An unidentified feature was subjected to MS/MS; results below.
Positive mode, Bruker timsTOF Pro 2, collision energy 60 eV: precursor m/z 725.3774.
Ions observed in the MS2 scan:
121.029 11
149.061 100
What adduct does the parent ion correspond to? [2M+H]+. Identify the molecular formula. C19H26N2O5. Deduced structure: CCOc1ccc(C(=O)N2CCC(NC(=O)C3COCCO3)CC2)cc1. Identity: N-[1-(4-ethoxybenzoyl)piperidin-4-yl]-1,4-dioxane-2-carboxamide.
